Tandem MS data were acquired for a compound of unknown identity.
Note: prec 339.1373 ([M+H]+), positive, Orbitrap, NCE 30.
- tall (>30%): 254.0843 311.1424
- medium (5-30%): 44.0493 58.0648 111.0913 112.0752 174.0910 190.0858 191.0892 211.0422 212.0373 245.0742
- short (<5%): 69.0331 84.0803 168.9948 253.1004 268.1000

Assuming [M+H]+, what neutral mass results? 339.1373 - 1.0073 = 338.1300 Da.
Searched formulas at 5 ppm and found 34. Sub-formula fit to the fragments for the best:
C16H22N2O4S 0.0 ppm, 100%
C14H16F2N6O2 -0.8 ppm, 92%
C10H23N6O3PS +3.0 ppm, 99%
Parsimony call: C16H22N2O4S (0.0 ppm, RDBE 7) beats C10H23N6O3PS, which covers the fragments equally but needs more heteroatom kinds.
Breaking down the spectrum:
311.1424 C15H23N2O3S+, loss of carbon monoxide (CO)
254.0843 C12H16NO3S+, loss of C4H7NO
211.0422 C10H11O3S+, loss of C6H12N2O
58.0648 C3H8N+, loss of C13H15NO4S
44.0493 C2H6N+, loss of C14H17NO4S
Q: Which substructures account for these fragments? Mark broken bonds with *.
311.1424 *NCCN(C(=O)c1cccc(S(=O)(=O)C(C)C)c1)C(*)(C)C
254.0843 *CCN(*)C(=O)c1cccc(S(=O)(=O)C(C)C)c1
211.0422 *C(=O)c1cccc(S(=O)(=O)C(C)C)c1
Hence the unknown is CC(C)S(=O)(=O)c1cccc(C(=O)N2CCNC(=O)C2(C)C)c1, corresponding to C16H22N2O4S.
